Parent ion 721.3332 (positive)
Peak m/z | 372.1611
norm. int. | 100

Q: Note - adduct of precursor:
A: [2M+Na]+
Q: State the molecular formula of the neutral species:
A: C17H21F2N5O
Q: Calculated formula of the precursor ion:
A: C34H42F4N10NaO2+
Q: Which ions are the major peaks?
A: 372.1611 C17H21F2N5NaO+
Q: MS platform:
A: Bruker timsTOF Pro 2
Q: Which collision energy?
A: 20 eV
Q: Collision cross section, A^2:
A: 250.0
